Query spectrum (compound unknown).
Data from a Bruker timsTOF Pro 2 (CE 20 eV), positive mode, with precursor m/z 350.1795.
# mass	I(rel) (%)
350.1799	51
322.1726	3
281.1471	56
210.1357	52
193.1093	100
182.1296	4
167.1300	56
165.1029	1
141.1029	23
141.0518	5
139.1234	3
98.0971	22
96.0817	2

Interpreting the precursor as [M+H]+ gives M = 350.1795 - 1.0073, i.e. 349.1722 Da.
Elemental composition C17H21F2N5O (+2.3 ppm, RDBE 9), picked from 36 formulas within 10 ppm.
Identify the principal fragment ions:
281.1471 C15H19F2N2O+, loss of C2H3N3
210.1357 C9H16N5O+, loss of C8H6F2
193.1093 C9H13N4O+, loss of C8H9F2N
141.1029 C7H13N2O+, loss of C10H9F2N3
98.0971 C6H12N+, loss of C11H10F2N4O
Fragment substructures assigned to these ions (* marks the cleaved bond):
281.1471 *CC1CCCN(C(=O)NC(C)c2cccc(F)c2F)C1
210.1357 *NC(=O)N1CCCC(Cn2ccnn2)C1
193.1093 *C(=O)N1CCCC(Cn2ccnn2)C1
141.1029 *CC1CCCN(C(=O)N*)C1
The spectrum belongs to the C17H21F2N5O compound CC(NC(=O)N1CCCC(Cn2ccnn2)C1)c1cccc(F)c1F.
